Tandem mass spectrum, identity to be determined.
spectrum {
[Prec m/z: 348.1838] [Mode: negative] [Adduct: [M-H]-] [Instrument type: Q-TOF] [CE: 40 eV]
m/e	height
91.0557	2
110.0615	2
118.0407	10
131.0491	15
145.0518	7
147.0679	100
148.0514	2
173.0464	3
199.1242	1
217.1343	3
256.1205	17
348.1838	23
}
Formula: C20H23N5O. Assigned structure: C1CCC(C(=O)NCc2nc3cccnc3[nH]2)N(Cc2ccccc2)C1. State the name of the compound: 1-benzyl-N-({3H-imidazo[4,5-b]pyridin-2-yl}methyl)piperidine-2-carboxamide.
